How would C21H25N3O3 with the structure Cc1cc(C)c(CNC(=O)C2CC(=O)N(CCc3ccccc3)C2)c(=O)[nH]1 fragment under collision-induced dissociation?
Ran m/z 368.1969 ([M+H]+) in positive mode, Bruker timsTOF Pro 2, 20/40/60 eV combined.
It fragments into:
#MZ | Intensity [%] | annotation
93.0577 | 6 | C6H7N+
106.0659 | 2 | C7H8N+
108.0811 | 13 | C7H10N+
124.0762 | 7 | C7H10NO+
136.0762 | 100 | C8H10NO+
235.1082 | 3 | C12H15N2O3+
368.1975 | 11 | C21H26N3O3+
CCS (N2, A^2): 184.3
